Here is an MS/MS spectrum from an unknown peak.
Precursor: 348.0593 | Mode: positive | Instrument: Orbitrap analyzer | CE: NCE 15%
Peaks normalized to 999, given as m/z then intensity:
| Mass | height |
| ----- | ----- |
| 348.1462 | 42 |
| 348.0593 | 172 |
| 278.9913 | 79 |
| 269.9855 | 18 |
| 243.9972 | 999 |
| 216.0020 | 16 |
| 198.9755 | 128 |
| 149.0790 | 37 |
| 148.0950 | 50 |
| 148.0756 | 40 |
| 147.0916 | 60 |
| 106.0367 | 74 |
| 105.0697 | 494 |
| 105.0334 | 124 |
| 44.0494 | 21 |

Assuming [M+H]+, subtracting the adduct gives 348.0593 - 1.0073 = 347.0520 Da for the neutral.
The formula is C17H18BrNO2 (-0.2 ppm, RDBE 9).
Fragment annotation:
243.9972 C9H11BrNO2+, loss of C8H8
198.9755 C8H8BrO+, loss of C9H11NO
148.0756 C9H10NO+, loss of C8H9BrO
105.0697 C8H9+, loss of C9H10BrNO2
105.0334 C7H5O+, loss of C10H14BrNO
These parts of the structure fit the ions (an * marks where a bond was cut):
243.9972 *NC(=O)COc1ccc(C)cc1Br
198.9755 *COc1ccc(C)cc1Br
148.0756 *C(=O)NC(C)c1ccccc1
105.0697 *C(C)c1ccccc1
Structure: Cc1ccc(OCC(=O)NC(C)c2ccccc2)c(Br)c1 (C17H18BrNO2).
